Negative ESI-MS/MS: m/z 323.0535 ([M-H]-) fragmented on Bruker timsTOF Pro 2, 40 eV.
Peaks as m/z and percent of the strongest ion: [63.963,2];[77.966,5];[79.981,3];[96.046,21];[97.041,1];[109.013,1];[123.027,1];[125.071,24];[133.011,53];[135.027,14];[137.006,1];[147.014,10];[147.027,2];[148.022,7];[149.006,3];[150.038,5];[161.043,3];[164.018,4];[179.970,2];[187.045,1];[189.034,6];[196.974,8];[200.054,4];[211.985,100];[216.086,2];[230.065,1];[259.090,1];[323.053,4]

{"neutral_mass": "324.0602", "precursor_ion": "C14H15N2O3S2-", "fragments": "211.985 C8H6NO2S2-; 196.974 C8H5O2S2-; 189.034 C6H9N2O3S-; 135.027 C8H7S-; 133.011 C8H5S-; 125.071 C6H9N2O-; 96.046 C5H6NO-; 77.966 NO2S-", "formula": "C14H16N2O3S2", "rdbe": "8", "groups": "lactam, sulfonamide, benzene ring, thiophene", "smiles": "O=C1CCC(NS(=O)(=O)c2csc3ccccc23)CCN1", "name": "N-(7-oxoazepan-4-yl)-1-benzothiophene-3-sulfonamide"}
